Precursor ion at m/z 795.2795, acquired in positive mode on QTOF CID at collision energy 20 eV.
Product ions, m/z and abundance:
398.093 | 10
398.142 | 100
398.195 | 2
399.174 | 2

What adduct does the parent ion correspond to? [2M+H]+
Neutral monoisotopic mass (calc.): 397.1350
Predicted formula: C20H17F2N5O2
Note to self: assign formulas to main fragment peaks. 398.142 C20H18F2N5O2+
